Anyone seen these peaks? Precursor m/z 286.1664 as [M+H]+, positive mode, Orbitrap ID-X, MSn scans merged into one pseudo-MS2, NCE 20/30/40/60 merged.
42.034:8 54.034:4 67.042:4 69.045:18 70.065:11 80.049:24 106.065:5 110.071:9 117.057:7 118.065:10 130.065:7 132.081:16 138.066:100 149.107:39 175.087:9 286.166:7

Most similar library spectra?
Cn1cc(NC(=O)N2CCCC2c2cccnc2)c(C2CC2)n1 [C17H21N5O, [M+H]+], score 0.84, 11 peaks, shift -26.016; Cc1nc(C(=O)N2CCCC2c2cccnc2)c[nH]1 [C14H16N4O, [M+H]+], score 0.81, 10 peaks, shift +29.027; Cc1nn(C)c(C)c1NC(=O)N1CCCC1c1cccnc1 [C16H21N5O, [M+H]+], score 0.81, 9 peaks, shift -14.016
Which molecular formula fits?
C15H19N5O
Can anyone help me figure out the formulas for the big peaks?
149.107 C9H13N2+, 138.066 C6H8N3O+, 80.049 C5H6N+
List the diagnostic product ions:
70.065 = pyrrolinium (proline/pyrrolidine immonium)
Functional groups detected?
urea, pyridine, pyrrolidine, pyrazole
Putative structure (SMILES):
Cc1cc(NC(=O)N2CCCC2c2cccnc2)n(C)n1
